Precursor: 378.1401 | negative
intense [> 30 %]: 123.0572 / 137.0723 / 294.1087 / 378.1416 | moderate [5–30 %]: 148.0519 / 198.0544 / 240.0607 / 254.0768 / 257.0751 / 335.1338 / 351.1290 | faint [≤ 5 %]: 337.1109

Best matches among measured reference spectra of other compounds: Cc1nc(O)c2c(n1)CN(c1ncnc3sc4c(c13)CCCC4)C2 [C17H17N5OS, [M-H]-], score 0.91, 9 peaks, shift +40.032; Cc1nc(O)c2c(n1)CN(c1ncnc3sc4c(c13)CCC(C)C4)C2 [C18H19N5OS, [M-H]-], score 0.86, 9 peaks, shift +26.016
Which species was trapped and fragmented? [M-H]-
Formula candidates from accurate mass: C14H20F3N5O4 (+1.7 ppm), C20H21N5OS (+1.8 ppm), C14H21ClF3N7 (-6.7 ppm), C14H26ClN5O3S (+7.6 ppm); 95 CHNOPSFCl formulas within 10 ppm
Which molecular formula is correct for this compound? C20H21N5OS
Which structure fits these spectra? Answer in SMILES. Cc1nc(O)c2c(n1)CN(c1nc(C3CC3)nc3sc4c(c13)CCCC4)C2
Instrument: Bruker timsTOF Pro 2
Collision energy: 40 eV
CCS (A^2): 202.5
